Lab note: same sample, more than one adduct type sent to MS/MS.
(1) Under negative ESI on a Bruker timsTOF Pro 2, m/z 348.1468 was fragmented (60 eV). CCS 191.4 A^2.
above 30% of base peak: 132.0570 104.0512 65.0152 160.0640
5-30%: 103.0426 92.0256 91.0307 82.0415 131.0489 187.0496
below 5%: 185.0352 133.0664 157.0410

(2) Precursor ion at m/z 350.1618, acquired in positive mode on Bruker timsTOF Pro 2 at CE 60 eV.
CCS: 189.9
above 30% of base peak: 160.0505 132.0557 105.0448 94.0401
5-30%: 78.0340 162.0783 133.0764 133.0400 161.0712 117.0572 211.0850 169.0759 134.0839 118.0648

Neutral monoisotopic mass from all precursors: 349.1541 from 348.1468 as [M-H]-; 349.1545 from 350.1618 as [M+H]+.
{"formula": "C19H19N5O2", "fragments": "from the [M-H]- precursor, 187.0496 C10H7N2O2-, 132.0570 C7H6N3-, 131.0489 C9H7O-, 104.0512 C7H6N-, 103.0426 C7H5N-", "smiles": "CCN1C(=O)CCc2cc(NC(=O)c3cn4nccc4nc3C)ccc21"}
